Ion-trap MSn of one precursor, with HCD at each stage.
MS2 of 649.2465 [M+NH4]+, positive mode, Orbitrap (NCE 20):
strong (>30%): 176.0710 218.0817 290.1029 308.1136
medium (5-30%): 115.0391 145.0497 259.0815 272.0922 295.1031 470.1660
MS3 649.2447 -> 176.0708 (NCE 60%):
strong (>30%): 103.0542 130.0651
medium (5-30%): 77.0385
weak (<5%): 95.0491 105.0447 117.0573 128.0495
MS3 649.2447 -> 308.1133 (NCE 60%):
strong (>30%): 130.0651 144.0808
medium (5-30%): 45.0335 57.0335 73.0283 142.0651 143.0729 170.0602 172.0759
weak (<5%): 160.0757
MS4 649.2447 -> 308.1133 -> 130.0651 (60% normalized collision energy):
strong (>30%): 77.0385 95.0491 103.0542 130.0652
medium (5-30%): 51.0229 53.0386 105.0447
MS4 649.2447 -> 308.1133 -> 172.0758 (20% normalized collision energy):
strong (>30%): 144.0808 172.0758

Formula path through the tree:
C27H41N2O16+ -(C17H31NO14)-> C10H10NO2+
C27H41N2O16+ -(C12H23NO10)-> C15H18NO6+ -(C6H10O6)-> C9H8N+
C27H41N2O16+ -(C12H23NO10)-> C15H18NO6+ -(C4H8O5)-> C11H10NO+
1. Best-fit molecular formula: C27H37NO16
2. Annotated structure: O=C(O)Cc1cn(C2OCC(OC3OC(CO)C(O)C(O)C3O)C(O)C2OC2OC(CO)C(O)C(O)C2O)c2ccccc12
